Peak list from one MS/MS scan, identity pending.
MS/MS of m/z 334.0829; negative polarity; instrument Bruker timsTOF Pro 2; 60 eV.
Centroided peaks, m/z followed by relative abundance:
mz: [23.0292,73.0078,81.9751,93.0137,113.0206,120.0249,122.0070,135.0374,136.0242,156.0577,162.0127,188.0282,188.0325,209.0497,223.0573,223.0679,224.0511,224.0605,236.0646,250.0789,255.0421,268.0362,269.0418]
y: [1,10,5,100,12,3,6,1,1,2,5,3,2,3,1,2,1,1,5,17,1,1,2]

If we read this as [M-H]-, the neutral should be 334.0829 + 1.0073 = 335.0902 Da.
Taking C16H15F2N3OS from the 80 candidates at 10 ppm (-0.6 ppm error, RDBE 10).
Assigned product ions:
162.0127 C7H4N3S-, loss of C9H10F2O
120.0249 C7H3FN-, loss of C9H11FN2OS
113.0206 C6H3F2-, loss of C10H11N3OS
73.0078 C6H-, loss of C10H13F2N3OS
Cleavage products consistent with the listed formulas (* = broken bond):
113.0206 *c1ccc(F)cc1F
We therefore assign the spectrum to Cc1nc(NC(CO)c2ccc(F)cc2F)c2c(C)csc2n1, a compound of formula C16H15F2N3OS.
